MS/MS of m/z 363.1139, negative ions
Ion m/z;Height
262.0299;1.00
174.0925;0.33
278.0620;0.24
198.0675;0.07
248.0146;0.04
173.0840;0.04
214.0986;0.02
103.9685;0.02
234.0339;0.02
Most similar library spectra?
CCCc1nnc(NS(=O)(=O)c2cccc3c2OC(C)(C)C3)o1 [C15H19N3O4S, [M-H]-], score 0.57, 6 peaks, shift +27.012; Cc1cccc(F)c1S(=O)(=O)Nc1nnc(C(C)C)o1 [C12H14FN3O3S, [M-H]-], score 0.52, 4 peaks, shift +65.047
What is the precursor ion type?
[M-H]-
Monoisotopic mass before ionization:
364.1205
Which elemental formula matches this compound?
C16H20N4O4S
Determine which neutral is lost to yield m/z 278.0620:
C4H7NO
Tentative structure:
CC(C)c1nnc(NS(=O)(=O)c2ccc3c(c2)C(C)(C)CC(=O)N3)o1
Instrument:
Bruker timsTOF Pro 2
Which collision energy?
60 eV
Collision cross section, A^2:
189.8
